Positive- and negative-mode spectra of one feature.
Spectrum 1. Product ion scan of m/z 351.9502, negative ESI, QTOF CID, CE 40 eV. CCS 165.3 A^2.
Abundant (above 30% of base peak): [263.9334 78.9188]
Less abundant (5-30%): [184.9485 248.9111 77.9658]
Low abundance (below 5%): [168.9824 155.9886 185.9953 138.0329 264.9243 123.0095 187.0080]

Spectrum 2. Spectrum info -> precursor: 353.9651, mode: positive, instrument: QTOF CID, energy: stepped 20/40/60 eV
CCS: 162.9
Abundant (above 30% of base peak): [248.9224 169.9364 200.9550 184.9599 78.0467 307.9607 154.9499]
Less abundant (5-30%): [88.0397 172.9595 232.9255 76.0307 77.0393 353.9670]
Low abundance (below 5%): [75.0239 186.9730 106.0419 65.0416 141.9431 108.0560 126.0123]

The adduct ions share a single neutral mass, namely 352.9575 from 351.9502 as [M-H]-, 352.9578 from 353.9651 as [M+H]+.
- Write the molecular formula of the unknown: C10H12BrNO6S
- Which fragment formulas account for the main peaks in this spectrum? from the [M-H]- precursor, 263.9334 C7H7BrNO3S-; 78.9188 Br-; 77.9658 NO2S-
- In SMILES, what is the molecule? N(CC(O)C(=O)O)S(=O)(=O)c1ccc(OC)cc1Br
- Record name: (2S)-3-(2-bromo-4-methoxybenzenesulfonamido)-2-hydroxypropanoic acid
